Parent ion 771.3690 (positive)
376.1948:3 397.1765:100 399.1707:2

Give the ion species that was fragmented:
[2M+Na]+
What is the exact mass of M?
374.1889
Candidate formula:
C18H26N6OS
Which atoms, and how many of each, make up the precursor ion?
C36H52N12NaO2S2+
Which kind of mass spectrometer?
Bruker timsTOF Pro 2
Which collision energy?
40 eV
Collision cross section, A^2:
272.7
